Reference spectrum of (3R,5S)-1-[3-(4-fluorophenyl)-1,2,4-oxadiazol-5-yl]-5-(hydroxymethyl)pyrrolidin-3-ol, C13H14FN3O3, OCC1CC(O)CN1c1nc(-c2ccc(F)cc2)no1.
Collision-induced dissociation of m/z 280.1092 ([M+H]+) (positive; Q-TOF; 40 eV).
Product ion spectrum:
- mid-size peaks: 80.0501 / 95.0294 / 100.0402 / 100.0766 / 135.0364 / 144.0662 / 163.0313
- big peaks: 82.0295 / 82.0659 / 83.0500 / 98.0606 / 137.0515
Ion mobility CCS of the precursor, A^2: 161.6
